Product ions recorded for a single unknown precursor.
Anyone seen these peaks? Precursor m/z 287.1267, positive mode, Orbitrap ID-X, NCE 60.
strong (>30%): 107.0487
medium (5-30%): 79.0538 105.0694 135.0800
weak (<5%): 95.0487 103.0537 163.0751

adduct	[M+H]+
formula	C17H18O4
class	Phenylpropanoids and polyketides / Linear 1,3-diarylpropanoids
smiles	c1cc(CCC(=O)c2c(OC)cccc2OC)ccc1O
